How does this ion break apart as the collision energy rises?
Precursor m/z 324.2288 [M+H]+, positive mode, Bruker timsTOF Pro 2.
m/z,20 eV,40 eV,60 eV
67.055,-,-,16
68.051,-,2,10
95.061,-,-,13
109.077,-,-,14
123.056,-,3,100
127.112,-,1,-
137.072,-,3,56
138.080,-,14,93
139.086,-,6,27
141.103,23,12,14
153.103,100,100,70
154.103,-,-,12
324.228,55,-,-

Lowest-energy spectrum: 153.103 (C8H13N2O+) on top. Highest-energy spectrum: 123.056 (C6H7N2O+) on top.
{"fragments": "153.103 C8H13N2O+, 141.103 C7H13N2O+, 138.080 C7H10N2O+, 137.072 C7H9N2O+, 123.056 C6H7N2O+, 109.077 C6H9N2+, 95.061 C5H7N2+, 67.055 C5H7+", "formula": "C17H29N3O3", "smiles": "CCc1nn(C)c(OC)c1CNC(=O)C1CCCOC1C(C)C"}
